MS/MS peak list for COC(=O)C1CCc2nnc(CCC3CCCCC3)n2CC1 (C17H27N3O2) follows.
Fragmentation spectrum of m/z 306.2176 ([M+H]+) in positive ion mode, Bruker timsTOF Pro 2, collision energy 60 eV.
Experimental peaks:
<peakList>
  <peak mz="246.197" intensity="100"/>
  <peak mz="162.103" intensity="49"/>
  <peak mz="148.088" intensity="45"/>
  <peak mz="149.095" intensity="40"/>
  <peak mz="230.166" intensity="36"/>
  <peak mz="134.073" intensity="31"/>
  <peak mz="122.072" intensity="30"/>
  <peak mz="206.166" intensity="27"/>
  <peak mz="136.088" intensity="25"/>
  <peak mz="96.056" intensity="24"/>
  <peak mz="92.051" intensity="20"/>
  <peak mz="95.086" intensity="19"/>
</peakList>
